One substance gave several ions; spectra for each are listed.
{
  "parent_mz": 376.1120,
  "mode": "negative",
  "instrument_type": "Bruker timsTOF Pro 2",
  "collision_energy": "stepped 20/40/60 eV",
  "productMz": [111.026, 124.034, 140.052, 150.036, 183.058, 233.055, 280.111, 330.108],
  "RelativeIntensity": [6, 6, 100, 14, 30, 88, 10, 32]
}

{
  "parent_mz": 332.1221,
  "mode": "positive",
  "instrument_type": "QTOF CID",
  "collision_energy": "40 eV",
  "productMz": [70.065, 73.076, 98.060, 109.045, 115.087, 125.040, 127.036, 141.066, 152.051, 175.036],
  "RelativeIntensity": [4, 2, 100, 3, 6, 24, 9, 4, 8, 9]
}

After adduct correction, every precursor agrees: 331.1138 from 376.1120 as [M+HCOO]-; 331.1148 from 332.1221 as [M+H]+.
Formula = C14H16F3N3O3
Fragments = from the [M+H]+ precursor, 175.036 C8H6F3O+, 152.051 C8H7FNO+, 127.036 C7H5F2+, 125.040 C7H6FO+, 98.060 C5H8NO+
Smiles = CN1CC(NC(=O)NCc2cc(F)ccc2OC(F)F)CC1=O
